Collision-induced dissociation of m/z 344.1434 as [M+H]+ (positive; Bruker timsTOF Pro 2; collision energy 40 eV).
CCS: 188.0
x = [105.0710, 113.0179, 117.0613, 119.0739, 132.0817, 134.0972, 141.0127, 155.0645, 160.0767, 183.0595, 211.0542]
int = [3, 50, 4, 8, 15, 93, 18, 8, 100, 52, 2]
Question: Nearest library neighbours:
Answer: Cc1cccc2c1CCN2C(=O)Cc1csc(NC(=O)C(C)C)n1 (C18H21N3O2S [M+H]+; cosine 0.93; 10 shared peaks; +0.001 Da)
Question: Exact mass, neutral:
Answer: 343.1354
Question: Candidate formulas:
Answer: C18H21N3O2S (+2.0 ppm), C10H25N5O4S2 (+3.9 ppm), C17H20F3NO3 (-9.9 ppm); 60 CHNOPSFCl formulas within 10 ppm
Question: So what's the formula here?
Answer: C18H21N3O2S
Question: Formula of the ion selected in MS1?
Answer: C18H22N3O2S+
Question: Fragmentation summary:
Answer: 183.0595 C8H11N2OS+; 160.0767 C10H10NO+; 141.0127 C5H5N2OS+; 134.0972 C9H12N+; 113.0179 C4H5N2S+
Question: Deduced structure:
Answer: CC(C)C(=O)Nc1nc(CC(=O)N2CCc3cccc(C)c32)cs1
Question: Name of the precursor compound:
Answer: 2-methyl-N-{4-[2-(7-methyl-2,3-dihydro-1H-indol-1-yl)-2-oxoethyl]-1,3-thiazol-2-yl}propanamide
